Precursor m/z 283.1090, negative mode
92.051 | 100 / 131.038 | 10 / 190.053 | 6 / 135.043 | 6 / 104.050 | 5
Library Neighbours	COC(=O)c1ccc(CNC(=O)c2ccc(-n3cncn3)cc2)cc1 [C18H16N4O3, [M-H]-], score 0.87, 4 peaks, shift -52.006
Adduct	[M-H]-
Formula	C16H16N2O3
Groups	ester; amide; methoxy; benzene ring; pyridine
Smiles	c1(C(=O)OC)cccc(CNC(=O)c2cccnc2C)c1
Name	methyl 3-{[(2-methylpyridin-3-yl)formamido]methyl}benzoate
Instrument	Bruker timsTOF Pro 2
Collision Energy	40 eV
Ccs	172.7
